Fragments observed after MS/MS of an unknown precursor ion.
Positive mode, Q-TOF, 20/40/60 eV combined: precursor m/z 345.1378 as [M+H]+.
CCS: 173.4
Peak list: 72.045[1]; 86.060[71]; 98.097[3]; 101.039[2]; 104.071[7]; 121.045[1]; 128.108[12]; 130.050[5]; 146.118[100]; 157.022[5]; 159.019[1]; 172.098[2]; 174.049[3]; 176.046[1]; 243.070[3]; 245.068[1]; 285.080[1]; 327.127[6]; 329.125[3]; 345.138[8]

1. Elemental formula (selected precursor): C16H23ClFN2O3+
2. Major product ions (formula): 146.118 C7H16NO2+, 128.108 C7H14NO+, 86.060 C4H8NO+
3. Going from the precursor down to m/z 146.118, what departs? C9H7ClFNO
4. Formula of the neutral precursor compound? C16H22ClFN2O3
5. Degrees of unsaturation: 6
6. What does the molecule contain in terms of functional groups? alcohol, urea, benzene ring, morpholine, aryl fluoride, aryl chloride
7. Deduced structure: CC(O)CC1COCCN1C(=O)NCCc1c(F)cccc1Cl
